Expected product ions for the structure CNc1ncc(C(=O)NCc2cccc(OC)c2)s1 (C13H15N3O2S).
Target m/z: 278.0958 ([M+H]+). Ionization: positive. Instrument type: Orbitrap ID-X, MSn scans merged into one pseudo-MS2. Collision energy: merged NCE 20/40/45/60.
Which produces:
INTERMEDIATE (5-30%):
57.9872	58.9950	74.0058	91.0542 [C7H7+]	100.0090 [C3H4N2S+]	121.0647 [C8H9O+]
DOMINANT (above 30% of base peak):
115.0324 [C4H7N2S+]	278.0960 [C13H16N3O2S+]
